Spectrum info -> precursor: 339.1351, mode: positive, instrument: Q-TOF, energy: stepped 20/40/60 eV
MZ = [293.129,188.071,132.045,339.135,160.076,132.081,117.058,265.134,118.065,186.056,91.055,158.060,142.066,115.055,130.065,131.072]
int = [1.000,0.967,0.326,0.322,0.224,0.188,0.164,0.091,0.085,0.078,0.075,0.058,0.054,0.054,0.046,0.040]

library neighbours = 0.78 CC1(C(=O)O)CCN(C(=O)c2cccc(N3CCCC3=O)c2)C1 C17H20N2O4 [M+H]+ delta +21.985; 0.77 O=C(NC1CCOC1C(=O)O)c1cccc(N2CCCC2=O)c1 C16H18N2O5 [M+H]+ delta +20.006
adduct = [M+H]+
candidate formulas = C15H25F2O2PS (-0.8 ppm), C19H18N2O4 (+3.4 ppm), C13H19N6O3P (+6.5 ppm), C13H27N2O2PS2 (+7.9 ppm), C18H21F2O2P (+9.2 ppm); 69 CHNOPSFCl formulas within 10 ppm
formula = C19H18N2O4
fragments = 293.129 C18H17N2O2+; 265.134 C17H17N2O+; 188.071 C11H10NO2+; 160.076 C10H10NO+; 132.081 C9H10N+; 132.045 C8H6NO+; 118.065 C8H8N+; 117.058 C8H7N+
smiles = CN1C(=O)CCc2cc(C(=O)Nc3cccc(CC(=O)O)c3)ccc21
